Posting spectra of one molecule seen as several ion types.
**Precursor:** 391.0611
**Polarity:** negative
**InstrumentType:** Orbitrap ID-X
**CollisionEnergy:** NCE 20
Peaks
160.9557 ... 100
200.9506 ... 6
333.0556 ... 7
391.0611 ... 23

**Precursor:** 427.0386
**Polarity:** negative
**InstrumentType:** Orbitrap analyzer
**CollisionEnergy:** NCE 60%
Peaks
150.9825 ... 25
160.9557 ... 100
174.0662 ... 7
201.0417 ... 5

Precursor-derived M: 392.0684 from 391.0611 as [M-H]-; 392.0692 from 427.0386 as [M+Cl]-.
Formula	C19H18Cl2N2O3
Fragments	from the [M-H]- precursor, 333.0556 C17H15Cl2N2O-, 200.9506 C8H3Cl2O2-, 160.9557 C6H3Cl2O-
Smiles	c1(NC(=O)COc2ccc(Cl)cc2Cl)cccc(N2CCCCC2=O)c1
